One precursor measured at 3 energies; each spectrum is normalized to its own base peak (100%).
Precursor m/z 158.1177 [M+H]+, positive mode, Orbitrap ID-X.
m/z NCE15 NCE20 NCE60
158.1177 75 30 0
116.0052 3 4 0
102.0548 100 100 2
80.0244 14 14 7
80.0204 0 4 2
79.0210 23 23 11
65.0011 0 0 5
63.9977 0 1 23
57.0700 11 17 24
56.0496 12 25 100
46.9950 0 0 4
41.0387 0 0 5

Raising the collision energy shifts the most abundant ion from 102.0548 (C4H8NO2+) to 56.0496 (C3H6N+).
What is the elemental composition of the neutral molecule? C8H15NO2
Structure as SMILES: CC(C)(C)N1CCC1C(=O)O
